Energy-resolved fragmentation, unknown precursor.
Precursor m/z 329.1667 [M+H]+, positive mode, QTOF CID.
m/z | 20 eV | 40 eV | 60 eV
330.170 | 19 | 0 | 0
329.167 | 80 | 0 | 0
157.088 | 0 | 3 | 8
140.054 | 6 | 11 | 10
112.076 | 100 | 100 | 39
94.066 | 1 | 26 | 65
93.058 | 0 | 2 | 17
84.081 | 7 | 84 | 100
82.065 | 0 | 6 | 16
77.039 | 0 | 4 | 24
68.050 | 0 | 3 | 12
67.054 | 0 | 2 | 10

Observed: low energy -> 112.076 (C6H10NO+) base peak; high energy -> 84.081 (C5H10N+) base peak.
fragments: 112.076 C6H10NO+, 94.066 C6H8N+, 84.081 C5H10N+, 82.065 C5H8N+, 77.039 C6H5+, 68.050 C4H6N+
formula: C19H21FN2O2
smiles: O=C(Nc1cccc(COc2cccc(F)c2)c1)C1CCNCC1
name: N-{3-[(3-fluorophenoxy)methyl]phenyl}piperidine-4-carboxamide
